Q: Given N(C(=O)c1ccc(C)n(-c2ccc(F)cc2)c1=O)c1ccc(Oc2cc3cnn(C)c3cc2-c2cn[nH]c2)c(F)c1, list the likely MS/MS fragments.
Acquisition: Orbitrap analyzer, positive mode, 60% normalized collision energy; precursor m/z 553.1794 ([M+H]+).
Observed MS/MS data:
{"mz": [147.0604, 159.0605, 174.0715, 185.0822, 198.0537, 202.0664, 213.0775, 230.0614, 248.0719],
 "relInt": [7, 3, 8, 2, 3, 17, 3, 95, 100],
 "ion": ["", "", "C11H9FN+", "C10H9N4+", "C10H6N4O+", "C12H9FNO+", "C11H9N4O+", "C13H9FNO2+", ""]}
